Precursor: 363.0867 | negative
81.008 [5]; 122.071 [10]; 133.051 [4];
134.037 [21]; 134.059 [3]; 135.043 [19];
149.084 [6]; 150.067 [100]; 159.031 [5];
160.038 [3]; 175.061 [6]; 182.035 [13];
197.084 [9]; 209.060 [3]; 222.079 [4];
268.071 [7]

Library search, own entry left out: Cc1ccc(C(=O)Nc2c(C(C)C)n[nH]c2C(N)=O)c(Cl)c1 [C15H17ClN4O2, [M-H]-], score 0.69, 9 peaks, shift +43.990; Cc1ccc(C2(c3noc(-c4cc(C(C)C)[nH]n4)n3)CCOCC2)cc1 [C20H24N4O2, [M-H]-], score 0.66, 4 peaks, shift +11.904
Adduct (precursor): [M-H]-
Q: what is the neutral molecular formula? C16H17ClN4O4
For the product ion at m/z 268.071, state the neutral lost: C2H6ClNO
Best-matching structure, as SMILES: c1c(C(=O)OC)ccc(Cl)c1C(=O)Nc1c(C(C)C)n[nH]c1C(N)=O
MS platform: Bruker timsTOF Pro 2
Energy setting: 60 eV
Collision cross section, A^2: 197.3
